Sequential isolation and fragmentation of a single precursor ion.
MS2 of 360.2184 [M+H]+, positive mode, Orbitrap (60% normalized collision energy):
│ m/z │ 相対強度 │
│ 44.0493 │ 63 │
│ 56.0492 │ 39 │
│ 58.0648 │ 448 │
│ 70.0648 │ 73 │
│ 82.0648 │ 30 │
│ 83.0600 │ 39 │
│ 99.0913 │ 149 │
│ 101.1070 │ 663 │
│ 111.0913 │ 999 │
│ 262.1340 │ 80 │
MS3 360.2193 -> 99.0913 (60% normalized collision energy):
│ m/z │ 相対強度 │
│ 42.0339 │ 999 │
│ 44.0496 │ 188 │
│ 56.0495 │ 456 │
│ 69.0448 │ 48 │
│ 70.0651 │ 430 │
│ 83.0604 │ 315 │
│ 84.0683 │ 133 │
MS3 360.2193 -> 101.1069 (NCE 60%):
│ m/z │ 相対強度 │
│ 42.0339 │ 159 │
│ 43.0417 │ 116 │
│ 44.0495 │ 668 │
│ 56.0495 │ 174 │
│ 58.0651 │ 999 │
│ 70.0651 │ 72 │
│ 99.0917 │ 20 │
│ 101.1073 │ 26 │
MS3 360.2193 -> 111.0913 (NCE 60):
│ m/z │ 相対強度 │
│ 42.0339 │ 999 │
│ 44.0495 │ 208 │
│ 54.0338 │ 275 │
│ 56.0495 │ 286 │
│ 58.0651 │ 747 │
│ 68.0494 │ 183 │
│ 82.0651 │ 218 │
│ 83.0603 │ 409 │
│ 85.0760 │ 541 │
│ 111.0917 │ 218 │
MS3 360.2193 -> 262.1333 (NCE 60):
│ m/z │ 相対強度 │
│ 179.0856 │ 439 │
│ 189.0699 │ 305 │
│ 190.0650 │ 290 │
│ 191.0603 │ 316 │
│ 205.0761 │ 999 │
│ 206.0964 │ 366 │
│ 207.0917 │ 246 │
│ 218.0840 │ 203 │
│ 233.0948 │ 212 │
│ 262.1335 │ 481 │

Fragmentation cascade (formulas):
C22H26N5+ -(C17H15N3)-> C5H11N2+
C22H26N5+ -(C17H13N3)-> C5H13N2+
C22H26N5+ -(C16H15N3)-> C6H11N2+
C22H26N5+ -(C5H10N2)-> C17H16N3+
Molecular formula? C22H25N5. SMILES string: CN1CCN(C=Nc2nc3c(c(-c4ccccc4)c2C#N)CCCC3)CC1.
